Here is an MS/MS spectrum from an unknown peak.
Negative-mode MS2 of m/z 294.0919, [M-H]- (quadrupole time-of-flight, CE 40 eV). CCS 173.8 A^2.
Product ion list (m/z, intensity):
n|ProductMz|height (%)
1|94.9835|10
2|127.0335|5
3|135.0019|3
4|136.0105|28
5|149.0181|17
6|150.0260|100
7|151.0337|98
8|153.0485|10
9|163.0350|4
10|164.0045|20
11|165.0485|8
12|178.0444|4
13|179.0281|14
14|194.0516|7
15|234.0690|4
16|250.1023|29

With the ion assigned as [M-H]-, the free molecule has mass 294.0919 + 1.0073 = 295.0992.
Elemental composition C13H17N3O3S (+0.4 ppm, RDBE 7), picked from 36 formulas within 10 ppm.
Peak-by-peak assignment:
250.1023 C12H16N3OS-, loss of carbon dioxide (CO2)
179.0281 C8H7N2OS-, loss of C5H9NO2
164.0045 C7H4N2OS-, loss of C6H12NO2
151.0337 C7H7N2S-, loss of C6H9NO3
150.0260 C7H6N2S-, loss of C6H10NO3
149.0181 C7H5N2S-, loss of C6H11NO3
136.0105 C6H4N2S-, loss of C7H12NO3
Annotation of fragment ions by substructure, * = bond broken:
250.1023 *CN(C(=O)c1cc2c(C)nn(C)c2s1)C(C)C
179.0281 *C(=O)c1cc2c(C)nn(C)c2s1
151.0337 *c1cc2c(C)nn(C)c2s1
150.0260 *c1cc2c(C)nn(C)c2s1
Note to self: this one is Cc1nn(C)c2sc(C(=O)N(CC(=O)O)C(C)C)cc12, C13H17N3O3S.
